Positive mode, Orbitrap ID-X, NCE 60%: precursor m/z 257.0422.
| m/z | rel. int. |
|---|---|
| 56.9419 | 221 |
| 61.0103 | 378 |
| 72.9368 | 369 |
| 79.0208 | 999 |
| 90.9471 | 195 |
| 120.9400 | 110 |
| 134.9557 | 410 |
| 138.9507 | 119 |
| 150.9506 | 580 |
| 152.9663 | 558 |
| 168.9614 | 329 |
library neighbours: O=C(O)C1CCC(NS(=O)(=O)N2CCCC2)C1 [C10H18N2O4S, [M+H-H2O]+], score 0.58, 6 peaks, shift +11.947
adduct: [M+Na]+
formula: C12H10O5
